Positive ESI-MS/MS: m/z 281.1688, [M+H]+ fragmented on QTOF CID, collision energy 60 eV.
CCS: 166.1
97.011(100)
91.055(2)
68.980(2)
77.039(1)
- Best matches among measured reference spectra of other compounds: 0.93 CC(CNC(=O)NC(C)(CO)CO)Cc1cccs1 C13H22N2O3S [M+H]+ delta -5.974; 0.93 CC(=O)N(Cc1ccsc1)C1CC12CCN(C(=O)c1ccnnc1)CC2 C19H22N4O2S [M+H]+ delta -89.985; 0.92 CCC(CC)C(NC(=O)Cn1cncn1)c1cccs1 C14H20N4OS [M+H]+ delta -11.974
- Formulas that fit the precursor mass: C15H24N2OS (+2.1 ppm), C10H19F3N6 (-2.9 ppm), C12H22F2N2O3 (+6.0 ppm), C17H22F2O (-8.4 ppm); 16 CHNOPSFCl formulas within 10 ppm
- Which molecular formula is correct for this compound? C15H24N2OS
- Determine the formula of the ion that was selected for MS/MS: C15H25N2OS+
- Annotate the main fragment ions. 97.011 C5H5S+
- Predicted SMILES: c1ccsc1CN(C)C(=O)C1CCCCCCC1N
